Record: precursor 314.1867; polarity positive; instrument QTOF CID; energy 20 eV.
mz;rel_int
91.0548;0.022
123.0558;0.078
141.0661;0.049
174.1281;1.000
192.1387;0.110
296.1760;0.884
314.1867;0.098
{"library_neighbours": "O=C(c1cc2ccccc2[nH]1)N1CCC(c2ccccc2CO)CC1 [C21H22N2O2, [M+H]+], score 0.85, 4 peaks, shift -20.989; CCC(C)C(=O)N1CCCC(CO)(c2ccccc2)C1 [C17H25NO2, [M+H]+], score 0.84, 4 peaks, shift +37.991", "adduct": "[M+H]+", "formula": "C18H23N3O2", "groups": "amide, alcohol, benzene ring, pyrrolidine, imidazole", "smiles": "O=C(CCc1c[nH]cn1)N1CCCC1(CO)Cc1ccccc1"}
